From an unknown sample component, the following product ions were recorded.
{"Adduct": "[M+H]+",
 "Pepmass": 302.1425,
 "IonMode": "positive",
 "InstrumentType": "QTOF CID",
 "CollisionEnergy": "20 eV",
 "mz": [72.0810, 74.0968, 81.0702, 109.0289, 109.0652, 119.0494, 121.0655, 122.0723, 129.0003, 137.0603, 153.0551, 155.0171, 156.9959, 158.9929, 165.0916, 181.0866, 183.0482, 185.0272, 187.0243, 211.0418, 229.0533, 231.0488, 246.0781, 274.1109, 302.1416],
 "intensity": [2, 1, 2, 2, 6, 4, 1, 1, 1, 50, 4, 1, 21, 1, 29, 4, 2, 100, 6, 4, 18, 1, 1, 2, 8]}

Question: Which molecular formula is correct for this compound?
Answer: C14H23NO4S
Question: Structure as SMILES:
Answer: CCOc1ccc(OCC)c(S(=O)(=O)NCC(C)C)c1
